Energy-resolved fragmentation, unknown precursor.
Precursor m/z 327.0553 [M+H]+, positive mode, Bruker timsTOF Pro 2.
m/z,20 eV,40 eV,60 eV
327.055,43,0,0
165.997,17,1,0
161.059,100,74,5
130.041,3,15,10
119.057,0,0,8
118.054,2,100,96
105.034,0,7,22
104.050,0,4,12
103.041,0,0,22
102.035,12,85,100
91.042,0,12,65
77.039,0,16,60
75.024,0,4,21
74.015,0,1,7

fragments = 165.997 C7H4NO2S+, 130.041 C7H4N3+, 118.054 C7H6N2+, 104.050 C7H6N+, 102.035 C7H4N+, 77.039 C6H5+, 75.024 C6H3+
formula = C15H10N4O3S
smiles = N#Cc1cccc(S(=O)(=O)Nc2nnc(-c3ccccc3)o2)c1
